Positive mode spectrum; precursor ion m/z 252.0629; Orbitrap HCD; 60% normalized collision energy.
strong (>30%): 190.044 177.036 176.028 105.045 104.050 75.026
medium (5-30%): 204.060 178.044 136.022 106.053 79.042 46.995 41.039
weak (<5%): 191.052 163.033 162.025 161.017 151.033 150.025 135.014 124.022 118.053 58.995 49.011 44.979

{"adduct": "[M+H]+", "neutral_mass": "251.0551", "precursor_ion": "C11H14N3S2+", "formula": "C11H13N3S2", "rdbe": "7", "groups": "thioether; pyridine; thiazole", "smiles": "CSCCNc1nc(-c2cccnc2)cs1"}
